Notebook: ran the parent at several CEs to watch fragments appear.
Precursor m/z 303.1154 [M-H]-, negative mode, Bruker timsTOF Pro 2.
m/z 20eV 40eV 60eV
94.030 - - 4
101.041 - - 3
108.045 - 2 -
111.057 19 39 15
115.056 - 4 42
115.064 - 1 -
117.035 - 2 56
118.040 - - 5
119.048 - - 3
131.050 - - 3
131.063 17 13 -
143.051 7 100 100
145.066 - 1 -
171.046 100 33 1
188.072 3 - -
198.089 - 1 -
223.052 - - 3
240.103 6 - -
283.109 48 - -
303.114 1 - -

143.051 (C10H7O-) becomes the base peak at high energy, while 171.046 (C11H7O2-) holds that role at low energy.
1. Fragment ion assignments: 283.109 C16H15N2O3-, 171.046 C11H7O2-, 143.051 C10H7O-, 131.063 C5H8FN2O-, 115.056 C9H7-, 111.057 C5H7N2O-
2. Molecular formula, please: C16H17FN2O3
3. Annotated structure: Cc1oc2ccccc2c1CC(=O)N1CC(F)CC1C(N)=O
